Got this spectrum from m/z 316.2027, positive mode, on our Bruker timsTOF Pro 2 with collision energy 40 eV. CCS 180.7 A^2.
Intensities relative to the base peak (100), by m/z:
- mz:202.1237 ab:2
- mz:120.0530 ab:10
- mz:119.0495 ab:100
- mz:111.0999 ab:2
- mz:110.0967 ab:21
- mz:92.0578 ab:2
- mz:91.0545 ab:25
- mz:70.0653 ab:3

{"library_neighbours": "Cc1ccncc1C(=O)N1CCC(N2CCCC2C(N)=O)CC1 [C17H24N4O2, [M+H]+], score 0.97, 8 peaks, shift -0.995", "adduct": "[M+H]+", "formula": "C18H25N3O2", "fragments": "119.0495 C8H7O+, 110.0967 C7H12N+, 91.0545 C7H7+", "groups": "amide, tertiary amine, benzene ring, piperidine, pyrrolidine", "smiles": "Cc1ccccc1C(=O)N1CCC(N2CCCC2C(N)=O)CC1", "name": "1-[1-(2-methylbenzoyl)piperidin-4-yl]pyrrolidine-2-carboxamide"}
